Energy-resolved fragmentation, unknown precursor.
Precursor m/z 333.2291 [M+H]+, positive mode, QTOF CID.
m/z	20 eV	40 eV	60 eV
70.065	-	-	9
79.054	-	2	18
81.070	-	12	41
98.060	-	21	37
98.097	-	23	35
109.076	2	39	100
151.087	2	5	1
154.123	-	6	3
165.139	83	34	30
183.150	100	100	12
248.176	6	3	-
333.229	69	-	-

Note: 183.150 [C10H19N2O+] is the top peak at low CE, replaced by 109.076 [C6H9N2+] once the energy is high.
- Main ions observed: 183.150 C10H19N2O+, 165.139 C10H17N2+, 109.076 C6H9N2+, 98.097 C6H12N+, 98.060 C5H8NO+, 81.070 C6H9+, 79.054 C6H7+
- Molecular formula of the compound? C18H28N4O2
- SMILES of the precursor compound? Cc1c(CCC(=O)N2CCCCC2CN2CCCC2=O)cnn1C
- Exam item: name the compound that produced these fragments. 1-({1-[3-(1,5-dimethyl-1H-pyrazol-4-yl)propanoyl]piperidin-2-yl}methyl)pyrrolidin-2-one
